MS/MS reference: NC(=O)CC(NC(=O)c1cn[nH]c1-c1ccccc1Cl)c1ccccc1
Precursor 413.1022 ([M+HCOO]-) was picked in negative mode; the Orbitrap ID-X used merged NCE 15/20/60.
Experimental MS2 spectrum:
+++ [above 30% of base peak] at m/z 367.0967 [C19H16ClN4O2-].
++ [5-30%] at m/z 184.0508 [C10H6N3O-]	177.0216 [C9H6ClN2-]	41.9980 [CNO-].
+ [below 5%] at m/z 331.1201 [C19H15N4O2-]	220.0276 [C10H7ClN3O-]	58.0292 [C2H4NO-].
